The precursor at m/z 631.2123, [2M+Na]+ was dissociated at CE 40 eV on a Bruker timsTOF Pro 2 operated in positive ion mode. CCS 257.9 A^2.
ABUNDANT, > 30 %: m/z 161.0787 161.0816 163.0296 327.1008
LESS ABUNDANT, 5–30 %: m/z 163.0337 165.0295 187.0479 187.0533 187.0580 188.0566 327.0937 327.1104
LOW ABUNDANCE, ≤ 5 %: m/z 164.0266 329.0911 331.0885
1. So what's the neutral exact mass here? 304.1106
2. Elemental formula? C13H16N6OS
3. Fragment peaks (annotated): 327.1008 C13H16N6NaOS+, 164.0266 C7H6N3S+, 163.0296 C6H8N2NaS+
4. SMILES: O=C(NCc1nc(C2CC2)n[nH]1)Nc1nc2c(s1)CCC2
